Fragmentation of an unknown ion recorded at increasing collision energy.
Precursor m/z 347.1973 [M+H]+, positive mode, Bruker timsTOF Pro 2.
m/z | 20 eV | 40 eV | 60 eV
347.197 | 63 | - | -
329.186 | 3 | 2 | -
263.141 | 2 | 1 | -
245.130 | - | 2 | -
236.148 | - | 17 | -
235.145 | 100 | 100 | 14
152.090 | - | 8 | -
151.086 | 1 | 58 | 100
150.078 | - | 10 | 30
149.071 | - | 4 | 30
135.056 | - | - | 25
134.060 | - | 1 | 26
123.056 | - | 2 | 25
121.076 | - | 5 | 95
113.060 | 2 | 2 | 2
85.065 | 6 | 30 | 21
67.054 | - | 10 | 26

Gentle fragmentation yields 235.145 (C13H19N2O2+) as the main ion, while stronger fragmentation makes 151.086 (C8H11N2O+) the main ion.
Q: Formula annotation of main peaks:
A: 235.145 C13H19N2O2+; 151.086 C8H11N2O+; 149.071 C8H9N2O+; 134.060 C8H8NO+; 121.076 C7H9N2+; 85.065 C5H9O+; 67.054 C5H7+
Q: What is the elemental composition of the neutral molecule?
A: C19H26N2O4
Q: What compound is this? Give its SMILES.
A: CC(C)(C)C(=O)N1CCOc2ccc(NC(=O)C3CCOCC3)cc21
